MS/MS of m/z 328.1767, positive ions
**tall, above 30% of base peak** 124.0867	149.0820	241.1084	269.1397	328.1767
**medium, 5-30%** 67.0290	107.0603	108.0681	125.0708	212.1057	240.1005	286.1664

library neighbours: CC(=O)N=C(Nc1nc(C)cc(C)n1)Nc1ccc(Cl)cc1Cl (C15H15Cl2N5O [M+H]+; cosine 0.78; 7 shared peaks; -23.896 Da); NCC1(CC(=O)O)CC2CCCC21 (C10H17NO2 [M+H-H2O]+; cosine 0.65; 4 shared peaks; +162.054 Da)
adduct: [M+H]+
candidate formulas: C17H21N5O2 (-0.3 ppm), C14H25ClF3N3 (+1.6 ppm), C12H21F4N5O (+3.7 ppm); 14 CHNOPSFCl formulas within 5 ppm
formula: C17H21N5O2
fragments: 269.1397 C15H17N4O+, 241.1084 C13H13N4O+, 149.0820 C7H9N4+, 124.0867 C6H10N3+, 108.0681 C6H8N2+
smiles: CCOc1ccc(NC(=NC(C)=O)Nc2nc(C)cc(C)n2)cc1
instrument: Orbitrap ID-X, MSn scans merged into one pseudo-MS2
collision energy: stepped or merged NCE 20/30/40/60
